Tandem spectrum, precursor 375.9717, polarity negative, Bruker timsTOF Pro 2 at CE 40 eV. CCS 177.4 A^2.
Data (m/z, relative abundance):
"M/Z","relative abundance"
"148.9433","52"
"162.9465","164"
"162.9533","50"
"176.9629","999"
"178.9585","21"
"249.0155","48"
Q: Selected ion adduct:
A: [M-H]-
Q: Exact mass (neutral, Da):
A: 376.9782
Q: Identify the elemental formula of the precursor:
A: C13H6Cl2F2N3O4-
Q: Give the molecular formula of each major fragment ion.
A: 176.9629 C5H3Cl2N2O-; 162.9465 C4HCl2N2O-
Q: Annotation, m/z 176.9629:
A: C5H3Cl2N2O-
Q: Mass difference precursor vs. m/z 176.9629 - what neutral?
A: C8H3F2NO3
Q: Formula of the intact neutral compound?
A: C13H7Cl2F2N3O4
Q: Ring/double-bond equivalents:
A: 10
Q: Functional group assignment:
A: amide, benzene ring, aryl chloride
Q: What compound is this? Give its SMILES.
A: O=C(Cn1ncc(Cl)c(Cl)c1=O)Nc1ccc2c(c1)OC(F)(F)O2
